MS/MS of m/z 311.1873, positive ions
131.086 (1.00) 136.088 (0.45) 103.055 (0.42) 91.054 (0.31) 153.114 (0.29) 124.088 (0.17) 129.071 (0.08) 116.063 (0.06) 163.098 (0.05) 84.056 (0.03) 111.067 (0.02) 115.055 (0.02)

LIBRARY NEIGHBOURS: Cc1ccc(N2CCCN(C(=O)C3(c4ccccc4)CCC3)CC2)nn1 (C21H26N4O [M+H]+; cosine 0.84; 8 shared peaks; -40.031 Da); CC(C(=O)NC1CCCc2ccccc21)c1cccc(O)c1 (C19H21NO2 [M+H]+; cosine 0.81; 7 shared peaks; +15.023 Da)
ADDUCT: [M+H]+
FORMULA: C18H22N4O
FRAGMENTS: 136.088 C7H10N3+; 131.086 C10H11+; 103.055 C8H7+
GROUPS: amide, benzene ring
SMILES: O=C(NCCc1nncn1C1CC1)C1(c2ccccc2)CCC1
NAME: N-[2-(4-cyclopropyl-4H-1,2,4-triazol-3-yl)ethyl]-1-phenylcyclobutane-1-carboxamide
INSTRUMENT: Bruker timsTOF Pro 2
COLLISION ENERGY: 40 eV
CCS: 176.7
